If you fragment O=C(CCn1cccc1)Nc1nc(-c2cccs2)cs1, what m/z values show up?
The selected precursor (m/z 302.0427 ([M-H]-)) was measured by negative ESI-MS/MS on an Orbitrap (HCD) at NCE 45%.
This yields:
above 30% of base peak: 66.0346 [C4H4N-] 162.0672 180.9899 [C7H5N2S2-] 235.0006 [C10H7N2OS2-]. 5-30%: 57.9754 71.9911 95.0249 126.0018 [C5H4NOS-] 179.9821 [C7H4N2S2-] 302.0429 [C14H12N3OS2-]. below 5%: 98.9909 207.9897 [C9H6NOS2-].
